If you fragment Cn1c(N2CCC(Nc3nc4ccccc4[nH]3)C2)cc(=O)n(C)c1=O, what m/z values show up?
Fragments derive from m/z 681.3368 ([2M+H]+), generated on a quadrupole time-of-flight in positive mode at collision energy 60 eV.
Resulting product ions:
mass_to_charge:158.0695 height:3 id:C9H8N3+
mass_to_charge:186.1037 height:26 id:C11H12N3+
mass_to_charge:253.1099 height:5
mass_to_charge:341.1724 height:100 id:C17H21N6O2+
